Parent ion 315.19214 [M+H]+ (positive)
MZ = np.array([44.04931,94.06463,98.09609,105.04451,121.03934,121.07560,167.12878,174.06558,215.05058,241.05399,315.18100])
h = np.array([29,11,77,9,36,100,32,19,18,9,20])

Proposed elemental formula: C16H22N6O
Fragment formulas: 174.06558 C9H8N3O+, 167.12878 C8H15N4+, 121.07560 C7H9N2+, 121.03934 C6H5N2O+, 105.04451 C6H5N2+, 98.09609 C6H12N+, 94.06463 C6H8N+, 44.04931 C2H6N+
Annotated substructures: amide; piperidine; pyrazole
Report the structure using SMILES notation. O=C(C1CCc2cn[nH]c2C1)N1CCCC(Cn2ccnn2)C1
MS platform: Orbitrap ID-X
Collision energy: 45% (normalized)
